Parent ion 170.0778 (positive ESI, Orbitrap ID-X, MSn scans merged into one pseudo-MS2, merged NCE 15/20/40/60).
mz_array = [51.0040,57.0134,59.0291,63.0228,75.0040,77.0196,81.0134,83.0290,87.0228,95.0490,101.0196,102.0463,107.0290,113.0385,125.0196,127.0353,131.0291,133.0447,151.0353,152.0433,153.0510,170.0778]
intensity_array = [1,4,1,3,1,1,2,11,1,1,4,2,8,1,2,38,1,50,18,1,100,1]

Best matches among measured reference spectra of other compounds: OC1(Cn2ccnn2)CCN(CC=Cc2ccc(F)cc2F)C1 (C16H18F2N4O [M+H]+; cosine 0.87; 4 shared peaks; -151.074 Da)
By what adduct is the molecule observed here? [M+H]+
What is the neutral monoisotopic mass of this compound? 169.0703
MolecularFormula: C9H9F2N
Fragment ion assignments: 153.0510 C9H7F2+; 133.0447 C9H6F+; 127.0353 C7H5F2+
Which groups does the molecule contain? primary amine; benzene ring; aryl fluoride
Deduced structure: NC1CC1c1ccc(F)c(F)c1
